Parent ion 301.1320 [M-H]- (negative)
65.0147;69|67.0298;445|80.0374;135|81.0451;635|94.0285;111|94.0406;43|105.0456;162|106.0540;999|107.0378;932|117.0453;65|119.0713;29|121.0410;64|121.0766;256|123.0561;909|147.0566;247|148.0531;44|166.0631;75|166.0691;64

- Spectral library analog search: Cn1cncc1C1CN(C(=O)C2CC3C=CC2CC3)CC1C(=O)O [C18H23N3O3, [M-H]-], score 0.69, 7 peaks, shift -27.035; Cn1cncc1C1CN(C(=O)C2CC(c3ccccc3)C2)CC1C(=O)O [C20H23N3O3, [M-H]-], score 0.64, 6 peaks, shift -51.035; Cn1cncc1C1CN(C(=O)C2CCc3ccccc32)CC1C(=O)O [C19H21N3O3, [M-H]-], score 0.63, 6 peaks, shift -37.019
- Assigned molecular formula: C15H18N4O3
- What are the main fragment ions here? 147.0566 C8H7N2O-, 123.0561 C6H7N2O-, 121.0766 C7H9N2-, 106.0540 C6H6N2-, 105.0456 C6H5N2-, 94.0285 C5H4NO-, 81.0451 C4H5N2-, 67.0298 C3H3N2-
- Structure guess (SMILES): C(NC(=O)C1CCOC1c1nccn1C)c1ncccc1O
- Instrument: Bruker timsTOF Pro 2
- Which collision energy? 60 eV
- Collision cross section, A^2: 170.3
